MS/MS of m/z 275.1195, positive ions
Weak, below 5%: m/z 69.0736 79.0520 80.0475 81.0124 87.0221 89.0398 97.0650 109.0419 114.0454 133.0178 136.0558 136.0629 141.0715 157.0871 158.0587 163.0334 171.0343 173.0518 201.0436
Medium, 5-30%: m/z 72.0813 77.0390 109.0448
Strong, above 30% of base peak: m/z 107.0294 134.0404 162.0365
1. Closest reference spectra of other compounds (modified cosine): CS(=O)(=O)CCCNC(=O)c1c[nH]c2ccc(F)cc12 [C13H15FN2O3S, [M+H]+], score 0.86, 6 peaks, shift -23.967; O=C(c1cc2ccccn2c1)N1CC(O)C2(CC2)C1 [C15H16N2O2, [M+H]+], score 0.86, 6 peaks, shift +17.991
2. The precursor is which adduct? [M+H-CH3OH]+
3. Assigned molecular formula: C16H19FN2O3
4. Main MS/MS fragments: 162.0365 C9H5FNO+; 134.0404 C8H5FN+; 109.0448 C7H6F+; 97.0650 C6H9O+; 77.0390 C6H5+; 72.0813 C4H10N+
5. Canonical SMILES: CCC(C)(CC(=O)OC)NC(=O)c1c[nH]c2cc(F)ccc12
6. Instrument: Bruker timsTOF Pro 2
7. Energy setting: 60 eV
8. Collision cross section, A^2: 161.3
